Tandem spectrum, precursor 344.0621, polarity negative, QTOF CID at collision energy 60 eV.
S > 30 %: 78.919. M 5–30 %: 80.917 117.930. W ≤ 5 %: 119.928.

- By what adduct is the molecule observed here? [M-H]-
- Which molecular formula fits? C13H20BrN3O3
- Identify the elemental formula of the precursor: C13H19BrN3O3-
- Assigned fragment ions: 78.919 Br-
- Connectivity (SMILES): CCC(C)C(NC(=O)c1[nH]nc(C(C)C)c1Br)C(=O)O
